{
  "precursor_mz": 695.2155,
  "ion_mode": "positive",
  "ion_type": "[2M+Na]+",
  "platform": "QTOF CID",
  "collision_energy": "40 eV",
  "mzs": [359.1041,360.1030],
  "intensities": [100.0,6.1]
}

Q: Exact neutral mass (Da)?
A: 336.1144
Q: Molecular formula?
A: C16H20N2O4S
